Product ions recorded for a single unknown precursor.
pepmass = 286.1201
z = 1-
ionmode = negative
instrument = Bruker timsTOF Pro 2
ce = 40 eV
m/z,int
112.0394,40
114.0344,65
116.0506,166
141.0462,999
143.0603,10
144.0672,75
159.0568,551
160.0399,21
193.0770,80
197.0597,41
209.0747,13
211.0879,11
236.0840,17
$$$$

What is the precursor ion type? [M-H]-. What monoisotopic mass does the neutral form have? 287.1270. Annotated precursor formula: C15H16N3O3-. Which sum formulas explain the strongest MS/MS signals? 193.0770 C13H9N2-; 159.0568 C9H7N2O-; 141.0462 C9H5N2-; 116.0506 C8H6N-; 114.0344 C8H4N-; 112.0394 C5H6NO2-. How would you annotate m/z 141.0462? C9H5N2-. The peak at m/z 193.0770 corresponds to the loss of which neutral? C2H7NO3. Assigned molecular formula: C15H17N3O3. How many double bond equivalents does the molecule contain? 9. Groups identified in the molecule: amide, methoxy, benzene ring, indole, pyrrolidine. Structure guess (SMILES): COC1CC(C(N)=O)N(C(=O)c2cccc3cc[nH]c23)C1.
